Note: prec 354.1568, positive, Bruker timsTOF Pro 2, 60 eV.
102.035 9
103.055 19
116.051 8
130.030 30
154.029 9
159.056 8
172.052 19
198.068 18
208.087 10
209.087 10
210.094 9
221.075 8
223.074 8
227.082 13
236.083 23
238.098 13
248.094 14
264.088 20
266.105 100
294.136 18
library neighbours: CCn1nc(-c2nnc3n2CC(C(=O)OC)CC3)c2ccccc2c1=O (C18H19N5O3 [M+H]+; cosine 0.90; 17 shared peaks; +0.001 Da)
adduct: [M+H]+
neutral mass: 353.1488
candidate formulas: C18H19N5O3 (+2.1 ppm), C12H20N9O2P (+5.0 ppm), C23H19N3O (-9.3 ppm); 50 CHNOPSFCl formulas within 10 ppm
formula: C18H19N5O3
precursor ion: C18H20N5O3+
smiles: CCn1nc(-c2nnc3n2CCC(C(=O)OC)C3)c2ccccc2c1=O
